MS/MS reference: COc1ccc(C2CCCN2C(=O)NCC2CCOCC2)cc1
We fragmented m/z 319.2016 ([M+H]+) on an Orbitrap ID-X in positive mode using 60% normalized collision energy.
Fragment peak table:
m/e: 69.070 70.065 81.069 91.054 99.080 105.069 107.049 119.049 121.065 123.024 129.070 146.072 161.096
Int.: 4 100 4 15 10 5 5 6 10 4 4 14 18
